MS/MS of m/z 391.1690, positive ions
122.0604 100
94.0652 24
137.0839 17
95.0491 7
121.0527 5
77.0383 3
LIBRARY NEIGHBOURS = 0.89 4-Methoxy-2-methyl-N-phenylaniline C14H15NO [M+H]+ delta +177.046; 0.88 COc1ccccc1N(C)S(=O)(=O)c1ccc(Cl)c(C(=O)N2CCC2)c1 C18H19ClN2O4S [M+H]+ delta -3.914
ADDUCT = [M+H]+
FORMULA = C20H26N2O4S
PRECURSOR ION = C20H27N2O4S+
FRAGMENTS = 137.0839 C8H11NO+, 122.0604 C7H8NO+, 121.0527 C7H7NO+, 95.0491 C6H7O+, 94.0652 C6H8N+
DIAGNOSTIC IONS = 77.0383 = phenyl
SMILES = CCC(C)(C)NC(=O)c1ccc(S(=O)(=O)N(C)c2ccccc2OC)cc1
INSTRUMENT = Bruker timsTOF Pro 2
COLLISION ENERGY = 60 eV
CCS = 199.4
